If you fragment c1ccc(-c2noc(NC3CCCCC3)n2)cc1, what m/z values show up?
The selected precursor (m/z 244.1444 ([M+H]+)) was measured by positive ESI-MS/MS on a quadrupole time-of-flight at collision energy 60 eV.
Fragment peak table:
{"mz": [77.0393, 83.0857, 92.0497, 119.0606], "abundance": [1000, 21, 72, 130], "ann": ["C6H5+", "C6H11+", "", "C7H7N2+"]}
